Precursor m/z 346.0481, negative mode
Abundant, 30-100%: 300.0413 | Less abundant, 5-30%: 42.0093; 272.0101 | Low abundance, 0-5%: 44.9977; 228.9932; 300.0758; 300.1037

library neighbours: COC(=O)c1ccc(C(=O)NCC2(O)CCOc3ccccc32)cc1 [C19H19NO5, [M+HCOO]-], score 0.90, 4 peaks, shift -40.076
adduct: [M+HCOO]-
formula: C11H13Cl2N5O
precursor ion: C12H14Cl2N5O3-
fragments: 300.0413 C11H12Cl2N5O-, 272.0101 C9H8Cl2N5O-
rdbe: 7
smiles: CCOc1c(Cl)cc(Cl)cc1CNc1nnnn1C
instrument: Orbitrap ID-X
collision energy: NCE 15
